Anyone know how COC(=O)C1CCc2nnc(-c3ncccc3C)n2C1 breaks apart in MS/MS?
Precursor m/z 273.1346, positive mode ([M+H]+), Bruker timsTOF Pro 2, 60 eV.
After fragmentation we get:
strong (>30%): 92.050 106.065 119.061 145.077 169.077 174.091 213.114
medium (5-30%): 93.057
